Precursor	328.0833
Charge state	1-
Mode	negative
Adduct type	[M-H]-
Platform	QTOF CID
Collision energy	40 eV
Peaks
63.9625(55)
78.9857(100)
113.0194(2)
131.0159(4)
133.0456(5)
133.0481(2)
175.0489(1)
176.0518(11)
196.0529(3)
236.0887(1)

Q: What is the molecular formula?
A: C15H17F2NO3S
Q: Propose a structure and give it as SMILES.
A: O=S1(=O)CCC(C)(NC(=O)C2CC2c2cccc(F)c2F)C1
Q: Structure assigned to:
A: 2-(2,3-difluorophenyl)-N-(3-methyl-1,1-dioxo-1lambda6-thiolan-3-yl)cyclopropane-1-carboxamide
